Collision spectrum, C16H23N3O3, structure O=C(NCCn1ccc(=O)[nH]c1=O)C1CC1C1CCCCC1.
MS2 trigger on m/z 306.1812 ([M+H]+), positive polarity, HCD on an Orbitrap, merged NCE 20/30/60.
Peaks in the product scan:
- 55.018 / 22% "C3H3O+"
- 67.054 / 52% "C5H7+"
- 79.054 / 15% "C6H7+"
- 81.070 / 16% "C6H9+"
- 91.054 / 67% "C7H7+"
- 105.070 / 24% "C8H9+"
- 133.101 / 100% "C10H13+"
- 151.112 / 33% "C10H15O+"
